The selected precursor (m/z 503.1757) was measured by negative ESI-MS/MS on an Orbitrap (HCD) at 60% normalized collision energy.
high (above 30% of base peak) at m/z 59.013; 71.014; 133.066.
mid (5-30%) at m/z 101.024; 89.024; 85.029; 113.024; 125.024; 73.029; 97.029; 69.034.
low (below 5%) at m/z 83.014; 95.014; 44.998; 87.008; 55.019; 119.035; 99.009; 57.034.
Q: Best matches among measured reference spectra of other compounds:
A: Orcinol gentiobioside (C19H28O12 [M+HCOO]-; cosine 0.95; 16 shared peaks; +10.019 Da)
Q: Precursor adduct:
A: [M+HCOO]-
Q: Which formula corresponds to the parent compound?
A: C21H30O11
Q: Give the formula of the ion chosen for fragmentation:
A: C22H31O13-
Q: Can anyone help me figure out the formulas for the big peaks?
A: 133.066 C9H9O-; 125.024 C6H5O3-; 113.024 C5H5O3-; 101.024 C4H5O3-; 89.024 C3H5O3-; 85.029 C4H5O2-; 71.014 C3H3O2-; 59.013 C2H3O2-
Q: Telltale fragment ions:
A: 113.024 = hexuronic-acid or hexose ring fragment; 59.013 = acetate or sugar cross-ring ion
Q: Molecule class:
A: Organic oxygen compounds > Organooxygen compounds > Carbohydrates and carbohydrate conjugates
Q: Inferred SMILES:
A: OC1C(O)C(CO)OC(OCC2OC(Oc3ccc(CC=C)cc3)C(O)C(O)C2O)C1O
Q: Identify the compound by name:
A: 2-(hydroxymethyl)-6-[[3,4,5-trihydroxy-6-(4-prop-2-enylphenoxy)oxan-2-yl]methoxy]oxane-3,4,5-triol
